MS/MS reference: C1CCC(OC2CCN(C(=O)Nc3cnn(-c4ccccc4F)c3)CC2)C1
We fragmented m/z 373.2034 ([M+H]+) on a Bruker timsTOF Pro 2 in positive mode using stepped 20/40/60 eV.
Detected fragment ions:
67.054:26 84.081:642 102.091:27 110.060:30 122.040:43 128.071:999 196.133:38 204.057:178 245.083:33 287.130:242 305.141:85 373.204:282
CCS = 200.5
